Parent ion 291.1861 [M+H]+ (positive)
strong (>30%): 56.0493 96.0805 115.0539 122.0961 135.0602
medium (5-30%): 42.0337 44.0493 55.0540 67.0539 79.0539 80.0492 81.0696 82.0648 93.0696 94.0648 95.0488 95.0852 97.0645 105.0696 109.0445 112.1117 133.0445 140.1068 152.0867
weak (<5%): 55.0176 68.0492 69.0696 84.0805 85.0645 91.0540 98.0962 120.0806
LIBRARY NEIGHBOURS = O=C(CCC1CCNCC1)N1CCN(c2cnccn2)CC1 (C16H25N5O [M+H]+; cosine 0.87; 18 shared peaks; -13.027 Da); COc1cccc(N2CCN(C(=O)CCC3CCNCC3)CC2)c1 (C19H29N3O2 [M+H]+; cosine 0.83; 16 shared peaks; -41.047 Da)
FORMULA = C17H23FN2O
FRAGMENTS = 135.0602 C9H8F+, 122.0961 C8H12N+, 115.0539 C9H7+, 96.0805 C6H10N+, 56.0493 C3H6N+
DIAGNOSTIC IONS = 109.0445 = fluorobenzyl
SMILES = O=C(CCC1CCNCC1)NC1CC1c1cccc(F)c1
INSTRUMENT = Orbitrap ID-X
COLLISION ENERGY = 60% (normalized)
